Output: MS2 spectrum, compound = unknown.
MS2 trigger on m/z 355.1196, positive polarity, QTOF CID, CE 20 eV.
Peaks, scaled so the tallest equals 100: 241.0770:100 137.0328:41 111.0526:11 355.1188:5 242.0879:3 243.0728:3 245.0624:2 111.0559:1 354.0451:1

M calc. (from [M+Na]+): 355.1196 - 22.9892 = 332.1304 Da
Accurate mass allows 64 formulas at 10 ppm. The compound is C16H20N4O2S (-1.0 ppm, 9 rings plus double bonds).
So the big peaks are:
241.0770 C12H14N2NaS+, loss of C4H6N2O2
137.0328 C4H6N2NaO2+, loss of C12H14N2S
111.0526 C3H8N2NaO+, loss of C13H12N2OS
Fragmentation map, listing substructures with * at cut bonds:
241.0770 *Nc1nc(C)c(Cc2cccc(C)c2)s1
137.0328 *C(=O)NCC(=O)NC
111.0526 *NCC(=O)NC
The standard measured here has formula C16H20N4O2S and structure CNC(=O)CNC(=O)Nc1nc(C)c(Cc2cccc(C)c2)s1.
